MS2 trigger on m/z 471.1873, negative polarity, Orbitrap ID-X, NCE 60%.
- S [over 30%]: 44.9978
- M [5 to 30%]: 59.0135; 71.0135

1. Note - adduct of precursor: [M+HCOO]-
2. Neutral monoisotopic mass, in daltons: 426.1890
3. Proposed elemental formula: C21H30O9
4. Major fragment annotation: 71.0135 C3H3O2-; 59.0135 C2H3O2-; 44.9978 CHO2-
5. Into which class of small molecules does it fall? Prenol lipids / Terpene lactones
6. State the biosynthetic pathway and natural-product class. Terpenoids; Sesquiterpenoids
7. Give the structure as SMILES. C1CC(C)(O)C2CC(OC3OC(CO)C(O)C(O)C3O)C(=C)C2C2OC(=O)C(=C)C12
8. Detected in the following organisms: Ixeris repens, Taraxacum platycarpum, Taraxacum officinale and 5 more
